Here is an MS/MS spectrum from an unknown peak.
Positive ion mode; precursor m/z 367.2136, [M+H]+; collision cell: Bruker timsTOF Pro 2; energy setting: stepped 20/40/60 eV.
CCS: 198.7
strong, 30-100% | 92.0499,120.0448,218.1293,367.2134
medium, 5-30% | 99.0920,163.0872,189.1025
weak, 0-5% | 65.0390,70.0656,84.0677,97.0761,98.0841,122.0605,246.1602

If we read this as [M+H]+, the neutral should be 367.2136 - 1.0073 = 366.2063 Da.
Of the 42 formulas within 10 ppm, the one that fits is C21H26N4O2 (+2.0 ppm, RDBE 11).
Interpretation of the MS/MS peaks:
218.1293 C12H16N3O+, loss of C9H11NO
189.1025 C11H13N2O+, loss of C10H14N2O
163.0872 C9H11N2O+, loss of C12H16N2O
122.0605 C7H8NO+, loss of C14H19N3O
120.0448 C7H6NO+, loss of C14H21N3O
99.0920 C5H11N2+, loss of C16H16N2O2
92.0499 C6H6N+, loss of C15H21N3O2
65.0390 C5H5+, loss of C16H22N4O2
Proposed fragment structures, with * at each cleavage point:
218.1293 *CN1CCN(C(=O)c2ccc(C)nc2)CC1
122.0605 *C(=O)c1ccc(C)nc1
120.0448 *C(=O)c1ccc(C)nc1
99.0920 *CN1CCN(*)CC1
Everything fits c1(C(=O)N2CCN(CC(=O)Nc3c(C)cccc3C)CC2)ccc(C)nc1, a C21H26N4O2 molecule.
